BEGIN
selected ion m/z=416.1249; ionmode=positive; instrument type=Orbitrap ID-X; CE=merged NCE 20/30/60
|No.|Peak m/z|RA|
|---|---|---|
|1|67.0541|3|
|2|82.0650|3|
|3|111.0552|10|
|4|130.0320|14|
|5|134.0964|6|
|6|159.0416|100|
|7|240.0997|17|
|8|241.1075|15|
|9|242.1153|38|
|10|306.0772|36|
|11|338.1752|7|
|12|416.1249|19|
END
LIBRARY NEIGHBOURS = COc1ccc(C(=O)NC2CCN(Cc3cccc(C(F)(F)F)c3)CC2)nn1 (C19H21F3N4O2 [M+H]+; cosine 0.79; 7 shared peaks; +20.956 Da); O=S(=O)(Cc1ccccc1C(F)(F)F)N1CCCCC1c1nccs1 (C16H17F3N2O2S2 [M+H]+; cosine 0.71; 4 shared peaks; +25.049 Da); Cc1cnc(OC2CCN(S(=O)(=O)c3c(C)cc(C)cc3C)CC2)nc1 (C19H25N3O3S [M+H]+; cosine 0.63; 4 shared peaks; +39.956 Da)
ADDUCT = [M+H]+
FORMULA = C18H20F3N3O3S
SMILES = Cc1ccc(OCC2CCN(S(=O)(=O)Cc3cccc(C(F)(F)F)c3)C2)nn1
